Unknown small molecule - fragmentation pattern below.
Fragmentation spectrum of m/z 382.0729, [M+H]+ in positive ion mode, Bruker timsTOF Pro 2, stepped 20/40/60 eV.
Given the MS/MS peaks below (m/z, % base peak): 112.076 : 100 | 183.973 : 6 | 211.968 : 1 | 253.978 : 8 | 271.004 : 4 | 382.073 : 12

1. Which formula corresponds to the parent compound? C17H17Cl2N3O3
2. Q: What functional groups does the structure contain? amide; lactam; benzene ring; aryl chloride
3. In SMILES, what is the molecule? Cc1oc(-c2ccc(Cl)c(Cl)c2)nc1C(=O)NC1CCN(C)C(=O)C1
